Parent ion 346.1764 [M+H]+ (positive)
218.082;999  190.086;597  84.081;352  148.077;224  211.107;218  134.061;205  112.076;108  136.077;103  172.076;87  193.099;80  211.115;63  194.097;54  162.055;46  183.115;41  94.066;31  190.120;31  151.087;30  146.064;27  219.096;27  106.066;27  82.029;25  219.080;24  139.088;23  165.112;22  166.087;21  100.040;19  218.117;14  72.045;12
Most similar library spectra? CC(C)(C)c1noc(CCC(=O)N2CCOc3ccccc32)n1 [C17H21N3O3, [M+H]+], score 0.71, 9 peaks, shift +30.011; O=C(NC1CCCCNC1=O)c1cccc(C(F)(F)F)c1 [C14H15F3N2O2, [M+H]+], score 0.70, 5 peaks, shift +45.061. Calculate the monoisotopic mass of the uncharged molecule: 345.1689. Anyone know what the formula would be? C18H23N3O4. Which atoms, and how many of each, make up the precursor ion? C18H24N3O4+. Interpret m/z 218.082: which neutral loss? C6H12N2O. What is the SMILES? C1CCNC(=O)C(NC(=O)CCC(=O)N2CCOc3ccccc32)C1. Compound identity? 4-(3,4-dihydro-2H-1,4-benzoxazin-4-yl)-4-oxo-N-(2-oxoazepan-3-yl)butanamide. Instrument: Bruker timsTOF Pro 2. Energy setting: 40 eV. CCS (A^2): 257.8.
